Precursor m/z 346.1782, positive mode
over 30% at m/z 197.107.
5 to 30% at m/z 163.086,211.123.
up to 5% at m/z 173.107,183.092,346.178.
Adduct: [M+H]+
Formula: C19H19N7
Smiles: Cc1cc(N(C)C2CN(c3ccc4nncn4n3)C2)c2ccccc2n1
Instrument: Orbitrap ID-X
Collision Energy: 60% (normalized)
